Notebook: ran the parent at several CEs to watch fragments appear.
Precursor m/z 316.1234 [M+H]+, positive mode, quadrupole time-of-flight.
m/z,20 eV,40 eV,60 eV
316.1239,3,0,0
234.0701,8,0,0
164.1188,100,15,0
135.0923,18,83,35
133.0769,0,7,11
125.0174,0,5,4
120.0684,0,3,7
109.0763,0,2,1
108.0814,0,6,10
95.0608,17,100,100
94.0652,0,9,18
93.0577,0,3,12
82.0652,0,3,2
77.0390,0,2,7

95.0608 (C5H7N2+) becomes the base peak at high energy, while 164.1188 (C9H14N3+) holds that role at low energy.
formula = C15H17N5OS
smiles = Cn1cc(C2CCCN2Cc2nc(-c3ccsc3)no2)cn1
name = 5-{[2-(1-methyl-1H-pyrazol-4-yl)pyrrolidin-1-yl]methyl}-3-(thiophen-3-yl)-1,2,4-oxadiazole
